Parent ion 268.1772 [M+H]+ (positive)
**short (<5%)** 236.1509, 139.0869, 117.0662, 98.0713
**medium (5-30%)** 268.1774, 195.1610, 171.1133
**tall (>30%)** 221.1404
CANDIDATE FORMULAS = C12H21N5O2 (+1.5 ppm), C9H22FN5O3 (-2.8 ppm), C7H22ClN9 (+4.7 ppm), C11H25NO6 (+6.5 ppm); 6 CHNOPSFCl formulas within 10 ppm
FORMULA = C12H21N5O2
PRECURSOR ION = C12H22N5O2+
SMILES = CONC(=O)N1CCCC(Cn2nc(C)nc2C)C1
INSTRUMENT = Bruker timsTOF Pro 2
COLLISION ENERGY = 20 eV
CCS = 158.2
